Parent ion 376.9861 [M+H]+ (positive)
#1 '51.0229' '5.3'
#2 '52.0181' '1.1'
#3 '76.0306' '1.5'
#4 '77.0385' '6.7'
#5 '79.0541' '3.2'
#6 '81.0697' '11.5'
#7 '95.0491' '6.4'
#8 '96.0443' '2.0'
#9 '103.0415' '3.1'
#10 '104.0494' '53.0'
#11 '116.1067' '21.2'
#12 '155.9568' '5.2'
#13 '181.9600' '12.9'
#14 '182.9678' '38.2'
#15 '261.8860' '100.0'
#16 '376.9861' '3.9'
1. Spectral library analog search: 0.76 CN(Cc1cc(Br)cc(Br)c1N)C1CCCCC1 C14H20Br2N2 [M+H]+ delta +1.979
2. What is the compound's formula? C13H18Br2N2O
3. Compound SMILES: Nc1c(Br)cc(Br)cc1CNC1CCC(O)CC1
4. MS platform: Orbitrap ID-X, MSn scans merged into one pseudo-MS2
5. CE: merged NCE 20/30/40/60
